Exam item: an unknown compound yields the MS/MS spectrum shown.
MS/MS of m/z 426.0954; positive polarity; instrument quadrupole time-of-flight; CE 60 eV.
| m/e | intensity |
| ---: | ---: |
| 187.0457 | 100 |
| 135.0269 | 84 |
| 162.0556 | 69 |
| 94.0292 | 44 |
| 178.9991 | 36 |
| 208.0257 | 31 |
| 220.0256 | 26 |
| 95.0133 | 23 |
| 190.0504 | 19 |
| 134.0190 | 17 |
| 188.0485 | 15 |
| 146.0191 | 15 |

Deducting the [M+H]+ adduct from the precursor gives 426.0954 - 1.0073 = 425.0881 Da.
Tolerance 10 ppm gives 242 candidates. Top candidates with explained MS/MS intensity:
C16H14F3N7O2S -0.1 ppm, 100%
C14H17F2N3O10 -0.2 ppm, 100%
C18H12FN7O5 -0.6 ppm, 100%
C20H15F4NO5 -1.2 ppm, 100%
C21H19N3O3S2 +3.2 ppm, 100%
Although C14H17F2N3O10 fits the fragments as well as C21H19N3O3S2 does, the formula is C21H19N3O3S2 (+3.2 ppm, RDBE 14).
Identify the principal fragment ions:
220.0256 C11H10NS2+, loss of C10H10N2O3
208.0257 C10H10NS2+, loss of C11H10N2O3
190.0504 C10H8NO3+, loss of C11H12N2S2
178.9991 C9H7S2+, loss of C12H13N3O3
162.0556 C9H8NO2+, loss of C12H12N2OS2
94.0292 C5H4NO+, loss of C16H16N2O2S2
Possible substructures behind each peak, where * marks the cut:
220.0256 *CCc1sc(-c2csc(C)n2)cc1C*
190.0504 *C(=O)Cc1nc(-c2ccco2)oc1C
162.0556 *Cc1nc(-c2ccco2)oc1C
94.0292 *Cc1nc(*)oc1C
The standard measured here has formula C21H19N3O3S2 and structure Cc1nc(-c2cc3c(s2)CCN(C(=O)Cc2nc(-c4ccco4)oc2C)C3)cs1.
